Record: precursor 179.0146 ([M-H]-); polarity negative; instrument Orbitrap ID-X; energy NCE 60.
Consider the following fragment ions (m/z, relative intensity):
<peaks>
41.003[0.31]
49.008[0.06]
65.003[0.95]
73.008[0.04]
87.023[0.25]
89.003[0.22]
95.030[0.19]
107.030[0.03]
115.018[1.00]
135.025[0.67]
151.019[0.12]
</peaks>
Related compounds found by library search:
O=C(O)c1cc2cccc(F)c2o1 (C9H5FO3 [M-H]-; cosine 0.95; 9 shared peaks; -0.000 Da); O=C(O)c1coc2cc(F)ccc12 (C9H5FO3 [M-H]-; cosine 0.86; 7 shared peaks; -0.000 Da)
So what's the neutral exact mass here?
180.0223
Candidate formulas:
C5H4N6S (+0.3 ppm), C7H7F3S (-1.0 ppm), C9H5FO3 (-2.2 ppm), C4H6ClFN4O (+2.6 ppm), C12H4O2 (+4.1 ppm); 6 CHNOPSFCl formulas within 5 ppm
Formula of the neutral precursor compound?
C9H5FO3
What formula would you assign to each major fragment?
135.025 C8H4FO-, 115.018 C8H3O-, 87.023 C7H3-
Which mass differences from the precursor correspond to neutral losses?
CO2 (carbon dioxide) to 135.025
Tentative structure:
O=C(O)c1coc2ccc(F)cc12
